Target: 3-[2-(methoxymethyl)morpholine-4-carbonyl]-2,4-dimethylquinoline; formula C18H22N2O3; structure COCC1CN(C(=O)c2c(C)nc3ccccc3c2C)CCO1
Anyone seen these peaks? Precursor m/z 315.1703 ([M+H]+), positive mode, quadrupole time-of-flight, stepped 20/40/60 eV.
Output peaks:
115.055 2
127.055 8
128.062 26
129.070 43
141.058 4
143.073 3
154.066 7
155.073 6
156.081 41
184.076 100
186.089 4
315.171 88
